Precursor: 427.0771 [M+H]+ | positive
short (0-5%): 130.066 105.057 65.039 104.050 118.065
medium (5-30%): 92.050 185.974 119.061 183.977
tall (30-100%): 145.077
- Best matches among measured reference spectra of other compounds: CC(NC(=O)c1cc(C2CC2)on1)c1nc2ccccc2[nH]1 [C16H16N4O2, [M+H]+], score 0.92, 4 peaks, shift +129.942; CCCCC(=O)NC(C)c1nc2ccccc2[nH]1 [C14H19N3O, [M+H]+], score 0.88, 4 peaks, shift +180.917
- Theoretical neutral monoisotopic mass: 426.0691
- Formula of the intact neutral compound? C20H19BrN4O2
- For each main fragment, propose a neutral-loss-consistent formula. 183.977 C7H7BrN+; 145.077 C9H9N2+; 130.066 C9H8N+; 119.061 C7H7N2+; 92.050 C6H6N+
- Best-matching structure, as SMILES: CC(NC(=O)C1CC(=O)N(c2ccccc2Br)C1)c1nc2ccccc2[nH]1
- Assigned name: N-[1-(1H-1,3-benzodiazol-2-yl)ethyl]-1-(2-bromophenyl)-5-oxopyrrolidine-3-carboxamide
- Instrument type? Bruker timsTOF Pro 2
- Energy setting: 60 eV
- CCS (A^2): 185.2
